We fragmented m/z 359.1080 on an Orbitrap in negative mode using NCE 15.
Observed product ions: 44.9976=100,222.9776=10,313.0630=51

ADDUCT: [M+Cl]-
CANDIDATE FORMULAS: C18H17FN4O (-0.1 ppm), C8H15F3N10O (+1.1 ppm), C20H21ClN2 (-2.2 ppm), C17H21FO5 (+4.0 ppm), C14H26Cl2N2O2 (+4.5 ppm); 22 CHNOPSFCl formulas within 5 ppm
FORMULA: C18H17FN4O
PRECURSOR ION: C18H17ClFN4O-
